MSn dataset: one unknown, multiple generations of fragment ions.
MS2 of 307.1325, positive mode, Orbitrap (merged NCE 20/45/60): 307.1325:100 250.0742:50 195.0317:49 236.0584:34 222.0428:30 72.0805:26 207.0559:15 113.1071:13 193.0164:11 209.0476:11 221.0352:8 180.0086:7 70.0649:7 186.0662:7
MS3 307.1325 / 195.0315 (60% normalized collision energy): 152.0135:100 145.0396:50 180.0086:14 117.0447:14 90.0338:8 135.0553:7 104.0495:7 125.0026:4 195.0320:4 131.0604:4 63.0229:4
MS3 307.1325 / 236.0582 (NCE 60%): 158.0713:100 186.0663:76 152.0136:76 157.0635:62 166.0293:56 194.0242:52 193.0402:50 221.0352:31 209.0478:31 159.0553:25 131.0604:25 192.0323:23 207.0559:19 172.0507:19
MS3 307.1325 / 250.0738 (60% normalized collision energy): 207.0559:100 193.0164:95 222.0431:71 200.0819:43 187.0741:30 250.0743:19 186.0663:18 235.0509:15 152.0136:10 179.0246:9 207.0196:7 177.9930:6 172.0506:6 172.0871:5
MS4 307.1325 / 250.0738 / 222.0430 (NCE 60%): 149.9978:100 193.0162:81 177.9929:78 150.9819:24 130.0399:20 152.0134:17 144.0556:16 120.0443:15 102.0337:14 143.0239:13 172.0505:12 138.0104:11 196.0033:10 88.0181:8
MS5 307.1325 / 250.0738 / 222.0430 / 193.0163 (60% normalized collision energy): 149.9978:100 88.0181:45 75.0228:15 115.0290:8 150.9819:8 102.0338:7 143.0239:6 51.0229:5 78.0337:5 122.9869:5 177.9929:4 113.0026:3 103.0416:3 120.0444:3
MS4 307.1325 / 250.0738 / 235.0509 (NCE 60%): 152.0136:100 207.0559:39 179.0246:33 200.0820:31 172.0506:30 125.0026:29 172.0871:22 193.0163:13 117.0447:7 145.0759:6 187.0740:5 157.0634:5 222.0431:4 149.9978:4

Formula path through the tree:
C15H20ClN4O+, minus C6H12N2 gives C9H8ClN2O+
C15H20ClN4O+, minus C4H9N gives C11H11ClN3O+
C15H20ClN4O+, minus C3H7N gives C12H13ClN3O+, minus C2H4 gives C10H9ClN3O+, minus CH3N gives C9H6ClN2O+
C15H20ClN4O+, minus C3H7N gives C12H13ClN3O+, minus CH3 gives C11H10ClN3O+
ADDUCT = [M+H]+
FORMULA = C15H19ClN4O
SMILES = COc1cc2ncnc(N3CCCN(C)CC3)c2cc1Cl
